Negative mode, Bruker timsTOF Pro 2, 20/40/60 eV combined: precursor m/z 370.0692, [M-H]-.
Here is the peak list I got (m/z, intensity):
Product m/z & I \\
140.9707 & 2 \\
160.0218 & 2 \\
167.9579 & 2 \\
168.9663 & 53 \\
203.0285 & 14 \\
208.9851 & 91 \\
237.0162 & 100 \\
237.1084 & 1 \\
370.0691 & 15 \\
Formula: C18H17N3O2S2
Smiles: c1(C)ccc(NC(=O)Cc2nc3sc4c(c3c(=O)[nH]2)CCCS4)cc1
